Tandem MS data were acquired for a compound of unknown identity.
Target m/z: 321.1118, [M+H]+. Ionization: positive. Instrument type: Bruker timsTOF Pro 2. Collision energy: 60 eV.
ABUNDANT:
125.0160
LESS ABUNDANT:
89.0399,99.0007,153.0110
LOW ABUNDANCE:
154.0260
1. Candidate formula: C15H17ClN4O2
2. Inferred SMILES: Cc1ccc(C(=O)N2CCC(n3cn[nH]c3=O)CC2)c(Cl)c1
